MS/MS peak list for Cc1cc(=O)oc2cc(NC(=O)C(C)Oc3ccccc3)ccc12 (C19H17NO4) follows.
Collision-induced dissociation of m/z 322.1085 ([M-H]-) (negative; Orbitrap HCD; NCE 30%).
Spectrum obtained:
LARGE (over 30%) | 93.034 [C6H5O-] / 175.040 / 250.087 [C16H12NO2-]
MEDIUM (5 to 30%) | 228.066 [C13H10NO3-] / 322.108 [C19H16NO4-]
SMALL (up to 5%) | 174.056 [C10H8NO2-]
